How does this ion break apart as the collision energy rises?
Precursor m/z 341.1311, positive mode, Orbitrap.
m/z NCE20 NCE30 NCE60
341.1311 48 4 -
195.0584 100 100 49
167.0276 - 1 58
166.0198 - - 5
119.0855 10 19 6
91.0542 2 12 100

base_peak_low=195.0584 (C9H11N2OS+); base_peak_high=91.0542 (C7H7+)
Which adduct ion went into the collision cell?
[M+H]+
Determine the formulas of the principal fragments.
195.0584 C9H11N2OS+; 167.0276 C7H7N2OS+; 119.0855 C9H11+; 91.0542 C7H7+
Which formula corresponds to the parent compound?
C19H20N2O2S
SMILES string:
CCOc1ccc2nc(NC(=O)C(CC)c3ccccc3)sc2c1
